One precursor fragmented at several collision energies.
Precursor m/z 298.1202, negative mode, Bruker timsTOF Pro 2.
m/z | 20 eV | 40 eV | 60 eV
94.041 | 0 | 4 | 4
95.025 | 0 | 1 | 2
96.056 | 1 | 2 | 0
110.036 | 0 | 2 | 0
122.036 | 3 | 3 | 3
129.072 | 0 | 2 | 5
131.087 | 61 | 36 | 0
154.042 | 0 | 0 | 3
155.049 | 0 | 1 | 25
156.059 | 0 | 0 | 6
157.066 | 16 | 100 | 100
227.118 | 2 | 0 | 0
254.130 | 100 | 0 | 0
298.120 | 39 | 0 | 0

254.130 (C15H16N3O-) dominates at low energy and 157.066 (C11H9O-) at high energy.
Precursor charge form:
[M-H]-
Q: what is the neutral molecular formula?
C16H17N3O3
Output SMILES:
O=C(O)Cn1cc(NC(=O)Cc2ccc3c(c2)CCC3)cn1
